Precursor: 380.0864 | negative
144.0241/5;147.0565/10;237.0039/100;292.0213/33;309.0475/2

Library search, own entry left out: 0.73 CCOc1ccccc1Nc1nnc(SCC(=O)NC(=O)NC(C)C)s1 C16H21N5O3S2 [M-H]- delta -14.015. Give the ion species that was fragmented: [M-H]-. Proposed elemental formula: C15H19N5O3S2. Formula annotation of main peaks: 292.0213 C12H10N3O2S2-. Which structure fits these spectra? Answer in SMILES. CCNC(=O)NC(=O)C(C)Sc1nnc(Nc2ccccc2OC)s1. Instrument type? Bruker timsTOF Pro 2. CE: 20 eV. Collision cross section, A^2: 194.8.
